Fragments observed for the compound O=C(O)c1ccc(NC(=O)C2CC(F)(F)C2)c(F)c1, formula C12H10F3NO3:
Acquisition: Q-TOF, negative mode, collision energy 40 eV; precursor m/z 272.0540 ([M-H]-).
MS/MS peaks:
mz,intensity,formula
90.035,100,C6H4N-
91.019,66,C6H3O-
110.040,432,C6H5FN-
118.029,999,C7H4NO-
136.021,31,C7H3FNO-
140.051,56,
142.030,91,C9H4NO-
144.046,115,
154.031,120,C7H5FNO2-
162.020,389,C8H4NO3-
168.045,452,
186.020,103,C10H4NO3-
188.035,82,C10H6NO3-
188.051,505,C11H7FNO-
208.058,323,C11H8F2NO-
212.035,244,C12H6NO3-
CCS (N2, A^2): 155.7
